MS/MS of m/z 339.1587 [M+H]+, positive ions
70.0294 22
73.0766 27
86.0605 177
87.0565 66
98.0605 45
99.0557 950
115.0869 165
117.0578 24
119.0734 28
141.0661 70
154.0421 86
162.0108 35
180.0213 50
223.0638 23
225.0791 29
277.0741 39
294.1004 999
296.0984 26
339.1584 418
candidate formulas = C16H23ClN4O2 (+1.4 ppm), C14H19FN6O3 (+3.4 ppm), C14H27FN2O2S2 (+4.8 ppm), C10H23F4N4O2P (+5.8 ppm); 53 CHNOPSFCl formulas within 10 ppm
formula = C16H23ClN4O2
neutral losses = C2H7N (dimethylamine or ethylamine) to 294.1004
groups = lactam; tertiary amine; urea; benzene ring; aryl chloride
name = N-[2-(4-chlorophenyl)-2-(dimethylamino)ethyl]-5-oxo-1,4-diazepane-1-carboxamide
smiles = C1CC(=O)NCCN1C(=O)NCC(c1ccc(Cl)cc1)N(C)C
instrument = Bruker timsTOF Pro 2
collision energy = stepped 20/40/60 eV
ccs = 176.4
